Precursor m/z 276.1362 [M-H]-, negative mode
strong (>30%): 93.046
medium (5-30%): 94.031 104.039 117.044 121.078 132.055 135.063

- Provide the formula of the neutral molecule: C14H19N3O3
- Peak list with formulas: 121.078 C7H9N2-, 104.039 C6H4N2-, 94.031 C5H4NO-
- Give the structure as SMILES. CC(C)c1ncncc1C(=O)N1CCC(C(=O)O)CC1
- MS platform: Bruker timsTOF Pro 2
- CE: 60 eV
- CCS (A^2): 171.6
